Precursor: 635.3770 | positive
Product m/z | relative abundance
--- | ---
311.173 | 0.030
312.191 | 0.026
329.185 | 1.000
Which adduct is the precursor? [2M+Na]+
Molecular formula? C17H26N2O3
Which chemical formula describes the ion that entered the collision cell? C34H52N4NaO6+
Instrument: Bruker timsTOF Pro 2
CE: 20/40/60 eV combined
Collision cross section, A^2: 268.7
